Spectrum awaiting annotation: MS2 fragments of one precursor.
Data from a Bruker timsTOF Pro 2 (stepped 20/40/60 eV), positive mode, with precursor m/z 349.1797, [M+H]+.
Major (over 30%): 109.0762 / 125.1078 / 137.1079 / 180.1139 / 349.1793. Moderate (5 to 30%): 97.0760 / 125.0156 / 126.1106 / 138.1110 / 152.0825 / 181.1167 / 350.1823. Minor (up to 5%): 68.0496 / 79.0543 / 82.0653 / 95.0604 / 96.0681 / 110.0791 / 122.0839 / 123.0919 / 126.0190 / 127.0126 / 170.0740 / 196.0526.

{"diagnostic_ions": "125.0156 = chlorobenzyl", "formula": "C18H25ClN4O", "rdbe": "8", "groups": "urea, benzene ring, pyrazole, aryl chloride", "smiles": "CCN(Cc1cccc(Cl)c1)C(=O)NCc1c(C)nn(CC)c1C"}
